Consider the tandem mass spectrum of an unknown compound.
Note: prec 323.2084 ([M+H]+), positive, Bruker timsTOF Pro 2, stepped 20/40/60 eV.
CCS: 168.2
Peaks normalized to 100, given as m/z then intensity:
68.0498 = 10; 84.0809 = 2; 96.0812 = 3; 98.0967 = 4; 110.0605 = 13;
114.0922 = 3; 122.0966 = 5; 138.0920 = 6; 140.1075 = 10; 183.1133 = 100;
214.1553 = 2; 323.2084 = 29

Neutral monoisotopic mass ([M+H]+): 323.2084 - 1.0073 = 322.2011 Da
Candidate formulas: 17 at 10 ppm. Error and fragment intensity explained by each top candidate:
C9H26N10OS -0.2 ppm, 100%
C16H26N4O3 +2.0 ppm, 100%
C10H27N8O2P +5.2 ppm, 100%
C9H23FN10O2 +6.8 ppm, 100%
Rather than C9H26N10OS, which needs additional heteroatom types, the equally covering C16H26N4O3 is selected (+2.0 ppm, RDBE 6).
Peak-by-peak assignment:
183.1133 C9H15N2O2+, loss of C7H12N2O
140.1075 C8H14NO+, loss of C8H13N3O2
138.0920 C8H12NO+, loss of C8H15N3O2
122.0966 C8H12N+, loss of C8H15N3O3
110.0605 C6H8NO+, loss of C10H19N3O2
98.0967 C6H12N+, loss of C10H15N3O3
68.0498 C4H6N+, loss of C12H21N3O3
Fragment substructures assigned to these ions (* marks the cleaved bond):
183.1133 *C(=O)NCC1CN2CCCC2CO1
140.1075 *CC1CN2CCCC2CO1
138.0920 *CC1CN2CCCC2CO1
110.0605 *Cc1c(C)noc1C
All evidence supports C16H26N4O3 with the connectivity Cc1noc(C)c1CN(C)C(=O)NCC1CN2CCCC2CO1.
